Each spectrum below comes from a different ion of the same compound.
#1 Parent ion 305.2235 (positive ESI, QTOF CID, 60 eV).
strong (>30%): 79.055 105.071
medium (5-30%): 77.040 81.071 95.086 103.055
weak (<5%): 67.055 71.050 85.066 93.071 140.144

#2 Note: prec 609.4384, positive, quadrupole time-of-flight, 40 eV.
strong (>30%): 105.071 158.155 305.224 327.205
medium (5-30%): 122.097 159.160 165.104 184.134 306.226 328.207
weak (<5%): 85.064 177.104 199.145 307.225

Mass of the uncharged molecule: 304.2162 from 305.2235 as [M+H]+, 304.2156 from 609.4384 as [2M+H]+.
Formula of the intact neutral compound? C18H28N2O2. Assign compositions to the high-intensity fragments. from the [2M+H]+ precursor, 305.224 C18H29N2O2+; 165.104 C9H13N2O+; 158.155 C9H20NO+; 122.097 C8H12N+; 105.071 C8H9+. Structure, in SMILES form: Cc1ccccc1CNC(=O)NCC1CCCOC1C(C)C.
